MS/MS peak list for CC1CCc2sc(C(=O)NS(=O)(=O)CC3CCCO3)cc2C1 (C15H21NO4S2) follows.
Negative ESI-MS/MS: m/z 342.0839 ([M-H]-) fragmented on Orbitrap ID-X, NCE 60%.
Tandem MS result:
41.9980/999|63.9619/98|109.0112/36|147.0266/26|151.0580/525
